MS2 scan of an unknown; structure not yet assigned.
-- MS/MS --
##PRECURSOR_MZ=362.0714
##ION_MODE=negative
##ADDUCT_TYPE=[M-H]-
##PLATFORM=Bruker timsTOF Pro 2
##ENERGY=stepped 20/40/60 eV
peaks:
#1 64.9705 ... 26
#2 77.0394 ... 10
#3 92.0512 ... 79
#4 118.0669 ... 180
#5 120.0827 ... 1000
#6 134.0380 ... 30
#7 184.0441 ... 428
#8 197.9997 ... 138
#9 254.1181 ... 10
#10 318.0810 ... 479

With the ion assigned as [M-H]-, the free molecule has mass 362.0714 + 1.0073 = 363.0787.
formula_candidates=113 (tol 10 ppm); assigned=C17H17NO6S; error=+2.8 ppm; rdbe=10
So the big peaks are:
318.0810 C16H16NO4S-, loss of carbon dioxide (CO2)
184.0441 C8H10NO2S-, loss of C9H6O4
120.0827 C8H10N-, loss of C9H6O6S
118.0669 C8H8N-, loss of C9H8O6S
92.0512 C6H6N-, loss of C11H10O6S
These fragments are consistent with 7-[ethyl(phenyl)sulfamoyl]-2,3-dihydro-1,4-benzodioxine-5-carboxylic acid, C17H17NO6S (CCN(c1ccccc1)S(=O)(=O)c1cc2c(c(C(=O)O)c1)OCCO2).
